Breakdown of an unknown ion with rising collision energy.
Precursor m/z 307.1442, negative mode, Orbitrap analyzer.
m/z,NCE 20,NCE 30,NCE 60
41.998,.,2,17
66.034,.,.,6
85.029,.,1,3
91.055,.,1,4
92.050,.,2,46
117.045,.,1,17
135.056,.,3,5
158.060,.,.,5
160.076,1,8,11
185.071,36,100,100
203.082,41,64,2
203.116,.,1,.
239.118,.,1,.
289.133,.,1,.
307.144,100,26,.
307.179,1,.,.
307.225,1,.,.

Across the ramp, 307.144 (C19H19N2O2-) is the base peak at the low end and 185.071 (C11H9N2O-) at the high end.
Q: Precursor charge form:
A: [M-H]-
Q: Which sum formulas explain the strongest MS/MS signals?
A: 203.082 C11H11N2O2-; 185.071 C11H9N2O-; 160.076 C10H10NO-; 117.045 C7H5N2-; 92.050 C6H6N-; 41.998 CNO-
Q: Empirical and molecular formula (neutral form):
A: C19H20N2O2
Q: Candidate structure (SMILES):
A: O=C(NCCc1ccccc1)c1ccccc1NC(=O)C1CC1
